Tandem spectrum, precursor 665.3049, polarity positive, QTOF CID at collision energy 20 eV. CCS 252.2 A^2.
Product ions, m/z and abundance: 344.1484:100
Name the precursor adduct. [2M+Na]+
What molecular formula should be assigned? C17H23NO5
Looking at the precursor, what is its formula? C34H46N2NaO10+
